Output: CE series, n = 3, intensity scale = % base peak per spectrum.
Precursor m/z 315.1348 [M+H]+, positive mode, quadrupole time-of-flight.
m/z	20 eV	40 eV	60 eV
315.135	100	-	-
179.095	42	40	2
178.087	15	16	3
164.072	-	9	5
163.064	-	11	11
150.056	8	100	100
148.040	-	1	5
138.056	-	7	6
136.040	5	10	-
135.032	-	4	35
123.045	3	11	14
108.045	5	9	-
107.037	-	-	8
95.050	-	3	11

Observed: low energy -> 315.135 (C17H19N2O4+) base peak; high energy -> 150.056 (C8H8NO2+) base peak.
Formula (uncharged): C17H18N2O4
Assigned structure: COc1ccc2c(c1)N(C(=O)c1cc(C3CC3)no1)CC(C)O2
